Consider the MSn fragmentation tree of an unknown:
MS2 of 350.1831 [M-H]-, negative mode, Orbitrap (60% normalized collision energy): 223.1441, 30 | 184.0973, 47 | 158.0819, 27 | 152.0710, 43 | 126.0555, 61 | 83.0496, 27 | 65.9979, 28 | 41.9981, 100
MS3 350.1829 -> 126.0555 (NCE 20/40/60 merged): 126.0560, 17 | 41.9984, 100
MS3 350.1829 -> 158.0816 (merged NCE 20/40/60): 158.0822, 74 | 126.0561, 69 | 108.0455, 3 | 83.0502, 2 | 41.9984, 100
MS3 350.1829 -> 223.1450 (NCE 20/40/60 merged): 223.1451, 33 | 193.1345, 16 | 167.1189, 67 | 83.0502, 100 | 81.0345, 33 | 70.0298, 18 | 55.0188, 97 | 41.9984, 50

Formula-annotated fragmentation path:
C16H24N5O4- -(C10H16N4O2)-> C6H8NO2-
C16H24N5O4- -(C9H12N4O)-> C7H12NO3-
C16H24N5O4- -(C4H5N3O2)-> C12H19N2O2-
FORMULA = C16H25N5O4
SMILES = COC1(C(=O)NC2CCN(C(=O)c3cn[nH]n3)C(C)C2)CCCOC1
